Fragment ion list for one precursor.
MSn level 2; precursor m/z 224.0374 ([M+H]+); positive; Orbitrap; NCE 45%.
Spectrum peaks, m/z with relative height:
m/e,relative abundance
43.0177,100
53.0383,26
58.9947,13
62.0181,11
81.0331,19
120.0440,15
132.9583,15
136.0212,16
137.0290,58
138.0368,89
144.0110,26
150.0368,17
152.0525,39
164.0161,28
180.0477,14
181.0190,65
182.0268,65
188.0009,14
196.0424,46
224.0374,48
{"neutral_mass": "223.0303", "precursor_ion": "C10H10NO3S+", "formula": "C10H9NO3S", "groups": "carboxylic acid, furan, thiazole", "smiles": "n1c(-c2ccc(C)o2)sc(C(=O)O)c1C"}
